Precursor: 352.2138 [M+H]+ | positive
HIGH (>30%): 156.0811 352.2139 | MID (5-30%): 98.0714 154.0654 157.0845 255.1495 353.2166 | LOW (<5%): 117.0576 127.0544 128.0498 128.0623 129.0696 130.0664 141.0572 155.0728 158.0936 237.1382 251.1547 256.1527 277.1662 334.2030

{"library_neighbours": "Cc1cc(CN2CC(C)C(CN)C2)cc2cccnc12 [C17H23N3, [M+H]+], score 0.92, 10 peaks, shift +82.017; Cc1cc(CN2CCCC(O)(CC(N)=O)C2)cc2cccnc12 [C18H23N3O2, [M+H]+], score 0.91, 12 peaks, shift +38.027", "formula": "C20H25N5O", "fragments": "156.0811 C11H10N+, 154.0654 C11H8N+, 98.0714 C4H8N3+", "name": "3-[(4-methyl-4H-1,2,4-triazol-3-yl)methyl]-1-[(8-methylquinolin-6-yl)methyl]piperidin-3-ol", "smiles": "Cc1cc(CN2CCCC(O)(Cc3nncn3C)C2)cc2cccnc12", "instrument": "Bruker timsTOF Pro 2", "collision_energy": "20/40/60 eV combined", "ccs": "185.5"}
